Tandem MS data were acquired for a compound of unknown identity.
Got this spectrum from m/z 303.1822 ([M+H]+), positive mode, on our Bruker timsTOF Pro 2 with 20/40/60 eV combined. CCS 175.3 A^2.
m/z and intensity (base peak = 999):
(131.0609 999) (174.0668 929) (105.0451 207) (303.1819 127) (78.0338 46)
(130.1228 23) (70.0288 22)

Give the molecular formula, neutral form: C16H22N4O2
Which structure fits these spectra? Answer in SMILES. CCC1(C)CN(C(=O)NCc2cn3ccccc3n2)CCO1
